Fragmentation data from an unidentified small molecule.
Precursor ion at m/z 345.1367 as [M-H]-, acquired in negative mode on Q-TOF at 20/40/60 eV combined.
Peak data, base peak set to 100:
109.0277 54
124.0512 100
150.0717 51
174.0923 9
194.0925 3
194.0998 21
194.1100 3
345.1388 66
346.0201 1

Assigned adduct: [M-H]-. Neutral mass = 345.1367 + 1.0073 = 346.1440 Da.
formula_candidates=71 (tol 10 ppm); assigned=C17H19FN4O3; error=-0.4 ppm; rdbe=10
Main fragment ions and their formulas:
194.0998 C11H13FNO-, loss of C6H5N3O2
194.0925 C9H12N3O2-, loss of C8H6FNO
174.0923 C11H12NO-, loss of C6H6FN3O2
150.0717 C9H9FN-, loss of C8H9N3O3
124.0512 C5H6N3O-, loss of C12H12FNO2
109.0277 C6H5O2-, loss of C11H13FN4O
Parts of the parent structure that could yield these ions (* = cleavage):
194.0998 *N1CC(C)OC(c2ccc(F)cc2)C1
174.0923 *c1ccc(C2CN(*)CC(C)O2)cc1
124.0512 *Nc1cc(OC)ncn1
Everything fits COc1cc(NC(=O)N2CC(C)OC(c3ccc(F)cc3)C2)ncn1, a C17H19FN4O3 molecule.
